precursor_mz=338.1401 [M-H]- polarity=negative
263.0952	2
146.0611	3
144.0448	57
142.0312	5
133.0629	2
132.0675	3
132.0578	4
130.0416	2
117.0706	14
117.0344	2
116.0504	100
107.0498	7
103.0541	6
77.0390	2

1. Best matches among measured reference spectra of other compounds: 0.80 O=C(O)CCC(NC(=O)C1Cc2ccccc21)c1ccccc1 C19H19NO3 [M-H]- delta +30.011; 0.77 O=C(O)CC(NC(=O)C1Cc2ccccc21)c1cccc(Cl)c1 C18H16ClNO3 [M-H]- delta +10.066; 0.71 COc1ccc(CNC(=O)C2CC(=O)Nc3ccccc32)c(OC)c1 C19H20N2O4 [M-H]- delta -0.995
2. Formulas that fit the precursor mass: C20H21NO4 (+0.9 ppm), C14H27Cl2N3O2 (-1.9 ppm), C17H22FNO5 (-2.4 ppm), C10H22FN7O3S (-4.5 ppm), C9H22F4N5O2P (+7.8 ppm); 47 CHNOPSFCl formulas within 10 ppm
3. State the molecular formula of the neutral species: C20H21NO4
4. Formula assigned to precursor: C20H20NO4-
5. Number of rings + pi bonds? 11
6. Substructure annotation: carboxylic acid; amide; methoxy; benzene ring
7. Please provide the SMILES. COc1cccc(C(C)(CC(=O)O)NC(=O)C2Cc3ccccc32)c1
8. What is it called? 3-({bicyclo[4.2.0]octa-1,3,5-trien-7-yl}formamido)-3-(3-methoxyphenyl)butanoic acid
9. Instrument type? Bruker timsTOF Pro 2
10. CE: 60 eV
11. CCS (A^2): 183.4
